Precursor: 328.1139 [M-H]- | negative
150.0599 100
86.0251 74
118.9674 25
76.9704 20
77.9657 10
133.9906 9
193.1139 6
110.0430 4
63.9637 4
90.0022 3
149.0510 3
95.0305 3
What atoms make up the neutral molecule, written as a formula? C14H20FN3O3S. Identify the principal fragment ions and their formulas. 193.1139 C11H14FN2-; 149.0510 C8H6FN2-; 133.9906 C3H4NO3S-; 118.9674 C2HNO3S-; 90.0022 C2H4NOS-; 77.9657 NO2S-; 76.9704 CHO2S-; 63.9637 O2S-. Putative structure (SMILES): CCCN1CCN(C(=O)CS(=O)(=O)NC)c2cc(F)ccc21. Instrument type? Bruker timsTOF Pro 2. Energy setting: 60 eV. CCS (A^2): 176.7.
